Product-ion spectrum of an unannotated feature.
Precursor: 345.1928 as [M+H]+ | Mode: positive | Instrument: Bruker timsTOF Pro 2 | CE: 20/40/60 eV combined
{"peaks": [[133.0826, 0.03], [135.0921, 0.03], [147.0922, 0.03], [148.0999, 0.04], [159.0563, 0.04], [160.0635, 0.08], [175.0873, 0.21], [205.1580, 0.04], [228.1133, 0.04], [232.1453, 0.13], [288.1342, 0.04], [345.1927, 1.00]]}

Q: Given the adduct [M+H]+, what is the neutral mass? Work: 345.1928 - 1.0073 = 344.1855 Da.
Formula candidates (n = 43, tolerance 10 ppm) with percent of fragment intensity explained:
C18H24N4O3 +2.0 ppm, 95%
C12H25N8O2P +5.0 ppm, 94%
C11H21FN10O2 +6.5 ppm, 94%
Formula C18H24N4O3 matches the most product ion signal (+2.0 ppm, 9 rings plus double bonds).
Proposed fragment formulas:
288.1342 C15H18N3O3+, loss of C3H7N
232.1453 C13H18N3O+, loss of C5H7NO2
228.1133 C13H14N3O+, loss of C5H11NO2
175.0873 C10H11N2O+, loss of C8H14N2O2
160.0635 C9H8N2O+, loss of C9H17N2O2
159.0563 C9H7N2O+, loss of C9H18N2O2
148.0999 C9H12N2+, loss of C9H13N2O3
Fragments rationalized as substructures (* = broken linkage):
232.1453 *C(=O)Nc1cc(C)cc(N2CCN(C)CC2)c1
Everything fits COCc1cc(C(=O)Nc2cc(C)cc(N3CCN(C)CC3)c2)no1, a C18H24N4O3 molecule.
